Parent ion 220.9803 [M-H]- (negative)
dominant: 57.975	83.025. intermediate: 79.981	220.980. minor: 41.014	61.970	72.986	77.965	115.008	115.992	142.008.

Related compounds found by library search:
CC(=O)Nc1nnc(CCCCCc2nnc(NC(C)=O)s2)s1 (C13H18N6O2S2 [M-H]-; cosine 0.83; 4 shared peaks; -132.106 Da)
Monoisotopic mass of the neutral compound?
221.9881
Which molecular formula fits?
C4H6N4O3S2
Which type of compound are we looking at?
Organoheterocyclic compounds > Azoles > Thiadiazoles
Any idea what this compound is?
acetazolamide
Annotated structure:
CC(=O)Nc1nnc(S(N)(=O)=O)s1
Which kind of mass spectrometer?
Orbitrap ID-X
Energy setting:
NCE 30
